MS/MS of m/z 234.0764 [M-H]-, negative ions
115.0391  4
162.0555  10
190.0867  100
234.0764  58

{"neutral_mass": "235.0845", "formula": "C12H13NO4", "rdbe": "7", "smiles": "O=C(O)c1cccc(NC(=O)C2CCCO2)c1", "instrument": "Orbitrap ID-X", "collision_energy": "20% (normalized)"}
